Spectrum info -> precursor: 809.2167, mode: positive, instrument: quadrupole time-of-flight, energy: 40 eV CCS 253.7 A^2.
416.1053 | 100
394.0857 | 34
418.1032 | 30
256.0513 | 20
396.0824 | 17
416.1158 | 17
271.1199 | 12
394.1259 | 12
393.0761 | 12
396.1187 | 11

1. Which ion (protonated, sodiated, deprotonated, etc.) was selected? [2M+Na]+
2. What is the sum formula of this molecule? C20H21ClFNO4
3. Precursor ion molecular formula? C40H42Cl2F2N2NaO8+
4. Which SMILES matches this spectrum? Clc1cc(F)ccc1OCC(=O)N1CCCC1c1ccc(OC)c(OC)c1
